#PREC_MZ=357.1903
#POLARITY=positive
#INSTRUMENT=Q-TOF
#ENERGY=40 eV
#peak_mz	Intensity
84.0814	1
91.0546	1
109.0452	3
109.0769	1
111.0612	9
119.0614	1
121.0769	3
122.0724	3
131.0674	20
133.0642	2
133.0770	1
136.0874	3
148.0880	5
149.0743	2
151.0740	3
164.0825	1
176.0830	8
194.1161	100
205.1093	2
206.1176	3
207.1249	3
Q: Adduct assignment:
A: [M+H]+
Q: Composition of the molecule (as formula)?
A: C17H23F3N4O
Q: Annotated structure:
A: Cc1c(-c2cc(CN(C)C3CCCCC3C(F)(F)F)on2)cnn1C
